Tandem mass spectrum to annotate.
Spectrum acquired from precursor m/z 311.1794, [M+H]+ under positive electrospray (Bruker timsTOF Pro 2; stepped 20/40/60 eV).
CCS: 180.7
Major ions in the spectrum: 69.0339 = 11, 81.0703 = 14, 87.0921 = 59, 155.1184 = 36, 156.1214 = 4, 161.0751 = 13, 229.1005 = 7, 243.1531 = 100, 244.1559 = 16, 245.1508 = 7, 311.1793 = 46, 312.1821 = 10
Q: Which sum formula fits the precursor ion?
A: C16H27N2O2S+
Q: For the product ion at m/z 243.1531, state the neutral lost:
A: C4H4O
Q: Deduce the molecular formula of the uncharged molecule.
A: C16H26N2O2S
Q: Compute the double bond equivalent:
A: 5
Q: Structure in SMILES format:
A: O=C(CSCC1CCCC1)N1CCN(C(=O)C2CC2)CC1
